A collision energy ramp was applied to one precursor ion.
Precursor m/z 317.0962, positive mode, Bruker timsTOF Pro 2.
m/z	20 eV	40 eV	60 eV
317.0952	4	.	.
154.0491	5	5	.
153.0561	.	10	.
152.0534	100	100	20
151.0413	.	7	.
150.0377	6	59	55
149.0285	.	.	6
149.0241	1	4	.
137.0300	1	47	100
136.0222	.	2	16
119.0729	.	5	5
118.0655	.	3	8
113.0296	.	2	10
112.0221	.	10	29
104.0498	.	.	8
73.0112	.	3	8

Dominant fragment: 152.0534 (C8H10NS+) at low energy, 137.0300 (C7H7NS+) at high energy.
Which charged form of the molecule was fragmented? [M+H]+
Which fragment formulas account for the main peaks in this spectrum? 152.0534 C8H10NS+; 150.0377 C8H8NS+; 137.0300 C7H7NS+; 136.0222 C7H6NS+; 113.0296 C5H7NS+; 112.0221 C5H6NS+
Write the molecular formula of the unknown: C16H16N2O3S
Output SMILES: Cc1cnc(C(NC(=O)c2ccc(C(=O)O)cc2)C2CC2)s1
